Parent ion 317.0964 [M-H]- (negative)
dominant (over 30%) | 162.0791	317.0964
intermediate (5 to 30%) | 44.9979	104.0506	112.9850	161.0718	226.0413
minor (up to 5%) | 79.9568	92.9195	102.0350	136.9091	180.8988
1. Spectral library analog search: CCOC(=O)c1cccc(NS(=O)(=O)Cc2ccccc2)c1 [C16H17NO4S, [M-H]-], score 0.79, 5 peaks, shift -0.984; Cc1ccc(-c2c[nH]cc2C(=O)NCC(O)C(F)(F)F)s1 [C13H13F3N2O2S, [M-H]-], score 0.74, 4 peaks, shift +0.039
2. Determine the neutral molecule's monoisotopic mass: 318.1038
3. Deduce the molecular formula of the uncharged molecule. C16H18N2O3S
4. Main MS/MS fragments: 226.0413 C9H10N2O3S-; 162.0791 C9H10N2O-; 104.0506 C7H6N-
5. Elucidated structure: c1(CS(=O)(=O)Nc2ccc(CC(=O)NC)cc2)ccccc1
6. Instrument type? Orbitrap ID-X, MSn scans merged into one pseudo-MS2
7. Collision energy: merged NCE 20/40/45/60
